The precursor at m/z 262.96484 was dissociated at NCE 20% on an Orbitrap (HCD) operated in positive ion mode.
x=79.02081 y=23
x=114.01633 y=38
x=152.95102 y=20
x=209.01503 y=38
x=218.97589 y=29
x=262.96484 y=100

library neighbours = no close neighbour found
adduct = [M+Na]+
neutral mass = 239.9760
candidate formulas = C9H5ClN2O2S (-1.7 ppm), C5H3F3N4S2 (+2.1 ppm), C9H2ClF5 (-3.7 ppm), C4H8ClF2O5P (-4.1 ppm), C11H6Cl2O2 (+4.7 ppm); 12 CHNOPSFCl formulas within 5 ppm
formula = C9H5ClN2O2S
